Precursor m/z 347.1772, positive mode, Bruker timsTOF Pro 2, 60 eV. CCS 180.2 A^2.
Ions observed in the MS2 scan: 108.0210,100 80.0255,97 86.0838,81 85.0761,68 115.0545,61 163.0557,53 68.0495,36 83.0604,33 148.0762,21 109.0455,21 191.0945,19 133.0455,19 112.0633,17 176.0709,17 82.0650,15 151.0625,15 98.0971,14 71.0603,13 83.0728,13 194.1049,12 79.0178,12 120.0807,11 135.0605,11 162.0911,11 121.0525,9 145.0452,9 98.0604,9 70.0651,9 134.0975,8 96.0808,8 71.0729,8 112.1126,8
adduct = [M+H]+
formula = C19H23FN2O3
smiles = CC1CN(C(=O)c2ccc(COc3ccccc3F)o2)CC1N(C)C
